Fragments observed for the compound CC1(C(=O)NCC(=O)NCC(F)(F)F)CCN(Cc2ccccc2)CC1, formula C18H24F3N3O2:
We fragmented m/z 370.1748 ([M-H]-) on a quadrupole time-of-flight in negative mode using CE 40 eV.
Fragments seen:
high, >30%: [310.156 [C18H20N3O2-]; 271.145 [C16H19N2O2-]; 122.012]
mid, 5-30%: [283.145 [C17H19N2O2-]; 255.151 [C16H19N2O-]; 231.149 [C14H19N2O-]; 162.024 [C5H4F2N2O2-]; 142.019 [C5H3FN2O2-]; 86.005 [C3HFNO-]]
low, <5%: [267.150; 95.025 [C4H3N2O-]; 65.998 [C3NO-]]
CCS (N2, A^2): 196.1
